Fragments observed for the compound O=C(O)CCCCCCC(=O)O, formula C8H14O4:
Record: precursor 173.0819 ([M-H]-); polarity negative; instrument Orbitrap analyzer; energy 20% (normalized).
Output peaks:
83.050 2
111.081 100
129.092 6
173.082 95
